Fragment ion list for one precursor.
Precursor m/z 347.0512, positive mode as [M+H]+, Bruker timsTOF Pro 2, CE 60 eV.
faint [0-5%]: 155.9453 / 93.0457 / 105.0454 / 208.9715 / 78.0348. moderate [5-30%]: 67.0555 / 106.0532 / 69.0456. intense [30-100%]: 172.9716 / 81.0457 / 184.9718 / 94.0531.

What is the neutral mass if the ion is [M+H]+? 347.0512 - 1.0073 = 346.0439 Da.
Elemental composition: C15H15BrN4O, +2.9 ppm, RDBE 10.
The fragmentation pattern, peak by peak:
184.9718 C6H6BrN2+, loss of C9H10N2O
172.9716 C5H6BrN2+, loss of C10H10N2O
155.9453 C5H3BrN+, loss of C10H13N3O
81.0457 C4H5N2+, loss of C11H11BrN2O
69.0456 C3H5N2+, loss of C12H11BrN2O
67.0555 C5H7+, loss of C10H9BrN4O
Proposed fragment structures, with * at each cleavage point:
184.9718 *CN(*)c1cncc(Br)c1
172.9716 *N(*)c1cncc(Br)c1
155.9453 *c1cncc(Br)c1
81.0457 *Cc1ncc[nH]1
The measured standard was N-(5-bromopyridin-3-yl)-N-[(1H-imidazol-2-yl)methyl]cyclopent-3-ene-1-carboxamide (C15H15BrN4O), SMILES O=C(C1CC=CC1)N(Cc1ncc[nH]1)c1cncc(Br)c1.
